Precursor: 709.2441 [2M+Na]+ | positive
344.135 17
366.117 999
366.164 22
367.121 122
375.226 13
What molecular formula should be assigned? C17H18FN5S. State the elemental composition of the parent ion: C34H36F2N10NaS2+. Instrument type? Bruker timsTOF Pro 2. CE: 40 eV. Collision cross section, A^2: 254.7.
